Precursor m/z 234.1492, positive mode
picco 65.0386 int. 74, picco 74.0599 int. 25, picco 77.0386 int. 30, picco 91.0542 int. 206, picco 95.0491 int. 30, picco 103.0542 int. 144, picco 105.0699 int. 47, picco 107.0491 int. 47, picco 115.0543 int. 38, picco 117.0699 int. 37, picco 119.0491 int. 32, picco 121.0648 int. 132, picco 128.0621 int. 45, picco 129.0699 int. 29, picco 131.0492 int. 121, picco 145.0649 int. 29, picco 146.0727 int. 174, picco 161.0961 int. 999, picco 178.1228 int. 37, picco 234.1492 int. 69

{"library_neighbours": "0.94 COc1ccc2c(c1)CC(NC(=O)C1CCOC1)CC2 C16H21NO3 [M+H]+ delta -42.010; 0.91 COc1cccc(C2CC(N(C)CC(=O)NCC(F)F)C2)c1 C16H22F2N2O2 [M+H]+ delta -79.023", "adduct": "[M+H]+", "candidate_formulas": "C7H19N7S (-1.5 ppm), C14H19NO2 (+1.5 ppm), C11H20FNO3 (-3.4 ppm)", "formula": "C14H19NO2", "name": "8-M-PDOT", "smiles": "c12cccc(OC)c1CC(NC(=O)CC)CC2", "instrument": "Orbitrap ID-X, MSn scans merged into one pseudo-MS2", "collision_energy": "stepped or merged NCE 15/20/40/60"}
